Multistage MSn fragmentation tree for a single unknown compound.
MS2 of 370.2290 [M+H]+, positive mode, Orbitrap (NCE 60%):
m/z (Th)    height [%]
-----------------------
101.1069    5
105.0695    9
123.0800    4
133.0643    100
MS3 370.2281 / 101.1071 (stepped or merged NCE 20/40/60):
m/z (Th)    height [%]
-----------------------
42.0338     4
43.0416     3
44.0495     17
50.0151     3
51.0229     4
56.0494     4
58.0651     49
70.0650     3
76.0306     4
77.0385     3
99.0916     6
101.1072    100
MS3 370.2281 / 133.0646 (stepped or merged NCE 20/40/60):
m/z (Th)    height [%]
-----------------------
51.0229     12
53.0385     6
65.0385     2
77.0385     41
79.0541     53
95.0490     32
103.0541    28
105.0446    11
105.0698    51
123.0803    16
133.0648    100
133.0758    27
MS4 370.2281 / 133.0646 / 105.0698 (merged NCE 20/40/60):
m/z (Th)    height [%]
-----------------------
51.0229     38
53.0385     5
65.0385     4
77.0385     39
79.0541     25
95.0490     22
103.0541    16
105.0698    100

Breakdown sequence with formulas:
C22H29FN3O+, minus C17H16FNO gives C5H13N2+
C22H29FN3O+, minus C13H20FN3 gives C9H9O+, minus CO gives C8H9+
FORMULA	C22H28FN3O
SMILES	Cc1ccc(C(=O)NCC(c2ccc(F)cc2)N2CCN(C)CC2)cc1C
